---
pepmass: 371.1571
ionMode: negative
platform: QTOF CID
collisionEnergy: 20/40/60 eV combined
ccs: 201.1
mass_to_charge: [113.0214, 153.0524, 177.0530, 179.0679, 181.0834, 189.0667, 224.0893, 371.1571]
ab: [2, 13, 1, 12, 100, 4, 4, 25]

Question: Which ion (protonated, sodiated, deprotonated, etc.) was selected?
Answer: [M-H]-
Question: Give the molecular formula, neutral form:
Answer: C21H22F2N2O2
Question: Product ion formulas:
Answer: 224.0893 C12H12F2NO-, 189.0667 C10H9N2O2-, 181.0834 C11H11F2-, 179.0679 C11H9F2-, 153.0524 C9H7F2-
Question: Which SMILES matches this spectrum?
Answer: CC(=O)Nc1ccc(CNC(=O)C2(c3cc(F)cc(F)c3)CCCC2)cc1
